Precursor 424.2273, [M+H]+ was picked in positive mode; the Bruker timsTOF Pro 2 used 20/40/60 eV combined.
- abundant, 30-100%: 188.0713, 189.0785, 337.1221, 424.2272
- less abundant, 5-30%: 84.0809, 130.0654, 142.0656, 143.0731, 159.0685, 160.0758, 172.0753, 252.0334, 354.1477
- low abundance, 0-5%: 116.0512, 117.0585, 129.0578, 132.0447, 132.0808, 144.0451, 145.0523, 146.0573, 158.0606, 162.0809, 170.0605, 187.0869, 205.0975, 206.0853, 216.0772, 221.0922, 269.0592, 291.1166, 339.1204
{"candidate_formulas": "C21H33N3O4S (+2.0 ppm), C12H32F2N7O5P (+7.0 ppm), C19H33N7S2 (-9.1 ppm); 85 CHNOPSFCl formulas within 10 ppm", "formula": "C21H33N3O4S", "name": "N-(2-methylbutan-2-yl)-2-(morpholin-4-yl)-5-(piperidine-1-sulfonyl)benzamide", "smiles": "CCC(C)(C)NC(=O)c1cc(S(=O)(=O)N2CCCCC2)ccc1N1CCOCC1"}
